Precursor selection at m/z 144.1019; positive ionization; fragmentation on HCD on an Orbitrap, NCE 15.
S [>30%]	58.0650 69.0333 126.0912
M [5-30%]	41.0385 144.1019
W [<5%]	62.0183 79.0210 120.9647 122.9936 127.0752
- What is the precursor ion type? [M+H]+
- Neutral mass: 143.0946
- Annotated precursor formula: C7H14NO2+
- Fragment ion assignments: 126.0912 C7H12NO+; 69.0333 C4H5O+; 58.0650 C3H8N+
- Calculated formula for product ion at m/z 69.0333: C4H5O+
- Mass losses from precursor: H2O (water) to 126.0912
- Composition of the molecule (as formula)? C7H13NO2
- What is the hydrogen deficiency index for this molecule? 2
- Compound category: Organic acids and derivatives > Carboxylic acids and derivatives > Carboxylic acid derivatives
- Detected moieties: amide; alcohol
- Structural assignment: C=C(C)C(=O)NCC(C)O
